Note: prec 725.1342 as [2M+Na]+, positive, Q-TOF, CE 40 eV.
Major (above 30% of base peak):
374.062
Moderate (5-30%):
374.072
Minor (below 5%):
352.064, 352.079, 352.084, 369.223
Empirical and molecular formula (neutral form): C17H12F3NO4
